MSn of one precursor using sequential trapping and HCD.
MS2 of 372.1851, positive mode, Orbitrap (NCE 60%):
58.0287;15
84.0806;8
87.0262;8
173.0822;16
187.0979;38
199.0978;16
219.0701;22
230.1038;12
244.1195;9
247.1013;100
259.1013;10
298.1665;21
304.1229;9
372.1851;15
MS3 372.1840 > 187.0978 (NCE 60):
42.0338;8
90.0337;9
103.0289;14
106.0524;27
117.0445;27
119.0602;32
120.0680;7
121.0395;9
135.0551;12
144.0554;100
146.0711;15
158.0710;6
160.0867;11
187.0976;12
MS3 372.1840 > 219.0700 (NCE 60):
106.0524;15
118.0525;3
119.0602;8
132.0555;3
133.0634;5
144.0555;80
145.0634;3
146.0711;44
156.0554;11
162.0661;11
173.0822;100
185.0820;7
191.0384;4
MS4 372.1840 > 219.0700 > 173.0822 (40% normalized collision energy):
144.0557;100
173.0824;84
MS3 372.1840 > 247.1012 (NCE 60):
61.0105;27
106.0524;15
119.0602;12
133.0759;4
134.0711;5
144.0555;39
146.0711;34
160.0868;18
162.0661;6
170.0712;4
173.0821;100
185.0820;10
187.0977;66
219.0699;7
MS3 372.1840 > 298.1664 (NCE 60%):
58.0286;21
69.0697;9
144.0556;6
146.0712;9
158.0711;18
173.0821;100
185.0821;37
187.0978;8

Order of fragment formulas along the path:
C19H26N5OS+ -(C9H15NOS)-> C10H11N4+
C19H26N5OS+ -(C9H15NO)-> C10H11N4S+ -(CH2S)-> C9H9N4+
C19H26N5OS+ -(C7H11NO)-> C12H15N4S+
C19H26N5OS+ -(C3H6S)-> C16H20N5O+
{"adduct": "[M+H]+", "formula": "C19H25N5OS", "smiles": "O=C(Cn1ccnc1-c1ccnc(N2CCSCC2)c1)NC1CCCC1"}
